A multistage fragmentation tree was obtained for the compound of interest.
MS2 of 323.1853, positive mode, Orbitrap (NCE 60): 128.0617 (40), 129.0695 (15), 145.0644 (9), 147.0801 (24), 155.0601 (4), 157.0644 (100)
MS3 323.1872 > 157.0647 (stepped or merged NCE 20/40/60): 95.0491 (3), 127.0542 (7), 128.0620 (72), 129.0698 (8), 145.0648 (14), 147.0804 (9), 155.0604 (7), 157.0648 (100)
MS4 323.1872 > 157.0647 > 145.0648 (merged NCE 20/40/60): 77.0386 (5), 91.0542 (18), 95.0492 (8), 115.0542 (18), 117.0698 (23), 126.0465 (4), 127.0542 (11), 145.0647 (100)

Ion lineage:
C19H23N4O+ -(C8H14N4)-> C11H9O+ -(C)-> C10H9O+
Question: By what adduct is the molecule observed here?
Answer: [M+H]+
Question: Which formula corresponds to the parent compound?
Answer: C19H22N4O
Question: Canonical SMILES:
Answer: Cn1cnnc1C1CCN(C(=O)c2ccc3c(c2)CCC=C3)CC1
